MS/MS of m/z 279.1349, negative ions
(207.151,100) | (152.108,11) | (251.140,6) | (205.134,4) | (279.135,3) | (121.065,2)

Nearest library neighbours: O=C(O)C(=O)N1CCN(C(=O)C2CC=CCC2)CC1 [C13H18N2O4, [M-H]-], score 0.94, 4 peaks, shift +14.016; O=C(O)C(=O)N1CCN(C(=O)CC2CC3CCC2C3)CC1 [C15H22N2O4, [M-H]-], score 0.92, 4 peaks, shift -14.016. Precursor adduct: [M-H]-. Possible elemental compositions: C14H20N2O4 (-0.5 ppm), C9H21ClN6O2 (+2.6 ppm), C7H17F5N6 (-4.7 ppm), C10H16N8O2 (+9.1 ppm); 19 CHNOPSFCl formulas within 10 ppm. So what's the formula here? C14H20N2O4. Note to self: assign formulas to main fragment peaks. 251.140 C13H19N2O3-, 207.151 C12H19N2O-, 205.134 C12H17N2O-, 152.108 C9H14NO-. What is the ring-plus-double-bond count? 6. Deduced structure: O=C(O)C(=O)N1CCN(C(=O)CC2=CCCCC2)CC1. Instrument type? Bruker timsTOF Pro 2. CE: 20 eV. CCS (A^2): 188.0.
